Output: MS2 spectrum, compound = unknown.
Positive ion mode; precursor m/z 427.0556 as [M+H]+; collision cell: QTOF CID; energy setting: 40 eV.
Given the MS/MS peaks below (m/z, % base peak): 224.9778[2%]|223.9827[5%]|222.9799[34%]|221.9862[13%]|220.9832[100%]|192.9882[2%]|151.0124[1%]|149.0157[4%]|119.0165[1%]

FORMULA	C18H19ClN2O4S2
GROUPS	amide, sulfone, benzene ring, thiophene, aryl chloride
SMILES	O=C(CCNC(=O)c1ccc(-c2ccc(Cl)cc2)s1)NC1CCS(=O)(=O)C1
